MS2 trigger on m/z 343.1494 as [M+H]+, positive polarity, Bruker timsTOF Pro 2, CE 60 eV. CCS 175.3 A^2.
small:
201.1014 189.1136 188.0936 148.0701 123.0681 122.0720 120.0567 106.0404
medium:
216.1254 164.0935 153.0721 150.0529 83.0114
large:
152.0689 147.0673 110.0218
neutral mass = 342.1416
fragments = 164.0935 C7H10N5+, 152.0689 C6H9F3N+, 150.0529 C6H7F3N+, 110.0218 C3H3F3N+, 83.0114 C2H2F3+
formula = C14H17F3N6O
smiles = Cc1nc(NC2CCCN(CC(F)(F)F)C2=O)c2cnn(C)c2n1
